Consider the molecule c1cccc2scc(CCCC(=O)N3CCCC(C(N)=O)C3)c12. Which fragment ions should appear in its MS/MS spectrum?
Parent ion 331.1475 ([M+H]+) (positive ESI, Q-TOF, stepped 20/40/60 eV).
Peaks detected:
major (above 30% of base peak):
84.081 [C5H10N+] 112.076 [C6H10NO+] 129.103 [C6H13N2O+] 147.027 [C9H7S+] 175.058 [C11H11S+] 185.043 [C12H9S+] 203.053 [C12H11OS+] 314.121 [C18H20NO2S+] 331.148 [C18H23N2O2S+]
moderate (5-30%):
100.076 [C5H10NO+] 128.062 134.019 [C8H6S+] 142.078 161.043 [C10H9S+] 184.034 [C12H8S+] 286.127 [C17H20NOS+]
CCS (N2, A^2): 171.2
